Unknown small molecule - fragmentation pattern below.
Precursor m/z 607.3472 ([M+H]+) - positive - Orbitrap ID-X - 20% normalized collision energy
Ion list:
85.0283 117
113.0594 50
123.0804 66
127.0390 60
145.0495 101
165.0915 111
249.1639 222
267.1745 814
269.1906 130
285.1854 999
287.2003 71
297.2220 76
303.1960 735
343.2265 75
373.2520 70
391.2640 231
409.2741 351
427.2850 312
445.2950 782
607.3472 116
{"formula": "C33H50O10", "name": "(1beta,3beta,9xi,11alpha,14xi)-1,3,11-Trihydroxyfurosta-5,20(22),25-trien-27-yl beta-D-glucopyranoside", "smiles": "C=C(CCC1=C(C)C2C(CC3C4CC=C5CC(O)CC(O)C5(C)C4C(O)CC32C)O1)COC1OC(CO)C(O)C(O)C1O", "main_genus": "Helleborus"}
